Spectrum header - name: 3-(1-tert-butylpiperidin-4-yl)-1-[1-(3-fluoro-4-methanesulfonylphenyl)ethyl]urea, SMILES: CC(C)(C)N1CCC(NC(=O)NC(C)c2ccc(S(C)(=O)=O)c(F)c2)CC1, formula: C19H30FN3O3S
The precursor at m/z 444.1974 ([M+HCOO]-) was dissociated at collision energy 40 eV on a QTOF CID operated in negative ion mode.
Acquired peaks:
398.1932:23[C19H29FN3O3S-] 383.1701:3 368.1454:3[C17H23FN3O3S-] 304.1825:2[C17H23FN3O-] 242.0289:4[C10H9FNO3S-] 216.0503:16[C9H11FNO2S-] 201.0263:4 186.0021:2 173.0078:100[C7H6FO2S-] 155.0150:2 153.0015:3[C7H5O2S-]
Ion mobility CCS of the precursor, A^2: 212.1
